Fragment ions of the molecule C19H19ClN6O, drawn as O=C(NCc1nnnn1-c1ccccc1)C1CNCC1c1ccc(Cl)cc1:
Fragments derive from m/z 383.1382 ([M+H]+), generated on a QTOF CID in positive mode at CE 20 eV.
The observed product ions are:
strong (>30%): 208.053 237.080
medium (5-30%): 383.140 179.027
weak (<5%): 163.032
